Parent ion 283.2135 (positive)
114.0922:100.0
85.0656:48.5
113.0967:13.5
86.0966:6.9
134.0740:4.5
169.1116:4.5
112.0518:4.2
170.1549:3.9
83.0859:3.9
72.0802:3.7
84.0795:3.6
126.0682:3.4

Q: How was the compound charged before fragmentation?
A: [M+H]+
Q: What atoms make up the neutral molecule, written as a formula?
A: C14H26N4O2
Q: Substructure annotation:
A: tertiary amine
Q: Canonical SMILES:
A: CCN(Cc1nc(N(C)C)no1)C1CCOC(C)(C)C1
Q: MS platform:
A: Bruker timsTOF Pro 2
Q: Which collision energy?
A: 40 eV
Q: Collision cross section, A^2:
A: 170.2
